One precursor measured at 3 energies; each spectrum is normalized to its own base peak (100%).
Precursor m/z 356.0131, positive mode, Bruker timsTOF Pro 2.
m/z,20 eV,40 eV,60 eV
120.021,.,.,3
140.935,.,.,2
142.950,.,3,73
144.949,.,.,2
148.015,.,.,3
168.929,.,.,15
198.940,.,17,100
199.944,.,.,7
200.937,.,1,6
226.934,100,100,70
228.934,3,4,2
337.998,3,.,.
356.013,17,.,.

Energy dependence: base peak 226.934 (C8H4BrO3+) at low CE -> 198.940 (C7H4BrO2+) at high CE.
Q: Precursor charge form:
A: [M+H]+
Q: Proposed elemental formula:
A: C14H14BrNO5
Q: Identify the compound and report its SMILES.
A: O=C(O)C1CCCN(C(=O)c2cc3c(cc2Br)OCO3)C1
